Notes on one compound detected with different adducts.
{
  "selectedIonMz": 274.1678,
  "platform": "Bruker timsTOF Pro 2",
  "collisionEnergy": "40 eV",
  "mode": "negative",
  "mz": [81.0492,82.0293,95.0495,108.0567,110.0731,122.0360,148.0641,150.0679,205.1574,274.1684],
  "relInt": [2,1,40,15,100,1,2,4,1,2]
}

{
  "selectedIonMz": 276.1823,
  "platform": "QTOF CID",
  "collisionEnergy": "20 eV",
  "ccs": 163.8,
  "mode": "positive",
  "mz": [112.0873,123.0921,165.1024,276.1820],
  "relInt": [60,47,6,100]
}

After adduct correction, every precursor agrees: 275.1751 from 274.1678 as [M-H]-; 275.1750 from 276.1823 as [M+H]+.
{"formula": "C14H21N5O", "fragments": "from the [M-H]- precursor, 150.0679 C7H8N3O-, 110.0731 C5H8N3-, 108.0567 C5H6N3-", "smiles": "c1c(C)nn(C)c1NC(=O)CCc1c(C)nn(C)c1C"}
